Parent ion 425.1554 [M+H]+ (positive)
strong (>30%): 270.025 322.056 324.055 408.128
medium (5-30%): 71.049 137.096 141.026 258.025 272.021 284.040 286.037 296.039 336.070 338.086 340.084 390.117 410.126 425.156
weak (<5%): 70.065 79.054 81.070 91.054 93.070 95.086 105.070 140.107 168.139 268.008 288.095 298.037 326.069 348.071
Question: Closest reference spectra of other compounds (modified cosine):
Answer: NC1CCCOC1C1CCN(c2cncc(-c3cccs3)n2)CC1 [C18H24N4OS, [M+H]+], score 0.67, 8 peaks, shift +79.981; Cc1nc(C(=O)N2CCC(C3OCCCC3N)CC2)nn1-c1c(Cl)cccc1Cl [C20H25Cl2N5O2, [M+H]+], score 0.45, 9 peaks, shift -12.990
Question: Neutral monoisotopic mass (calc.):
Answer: 424.1478
Question: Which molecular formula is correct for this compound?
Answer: C20H23ClF2N4O2
Question: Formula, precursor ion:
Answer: C20H24ClF2N4O2+
Question: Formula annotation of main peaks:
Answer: 408.128 C20H21ClF2N3O2+, 322.056 C15H11ClF2N3O+, 270.025 C11H7ClF2N3O+
Question: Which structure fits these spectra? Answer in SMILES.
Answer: NC1CCCOC1C1CCN(c2cnn(-c3ccc(F)cc3F)c(=O)c2Cl)CC1
Question: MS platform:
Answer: Bruker timsTOF Pro 2
Question: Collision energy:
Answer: 40 eV
Question: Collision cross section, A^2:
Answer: 199.7
